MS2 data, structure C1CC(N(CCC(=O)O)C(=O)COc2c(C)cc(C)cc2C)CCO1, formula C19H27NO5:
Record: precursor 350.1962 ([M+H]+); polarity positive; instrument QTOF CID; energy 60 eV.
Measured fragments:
5–30 %	72.045 [C3H6NO+], 77.039 [C6H5+], 79.054, 93.070 [C7H9+], 103.054 [C8H7+], 104.062 [C8H8+], 105.070 [C8H9+], 117.070 [C9H9+], 121.065 [C8H9O+], 149.097 [C10H13O+]
> 30 %	91.054 [C7H7+], 119.086 [C9H11+]
